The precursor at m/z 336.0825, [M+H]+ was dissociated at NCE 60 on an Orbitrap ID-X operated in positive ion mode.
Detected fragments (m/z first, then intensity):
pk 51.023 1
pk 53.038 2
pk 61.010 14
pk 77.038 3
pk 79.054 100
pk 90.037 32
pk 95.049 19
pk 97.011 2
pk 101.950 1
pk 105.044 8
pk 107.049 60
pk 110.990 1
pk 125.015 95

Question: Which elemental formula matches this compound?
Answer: C17H18ClNO2S
Question: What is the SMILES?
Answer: O=C(Cc1ccccc1Cl)N1CCSC(c2ccco2)CC1
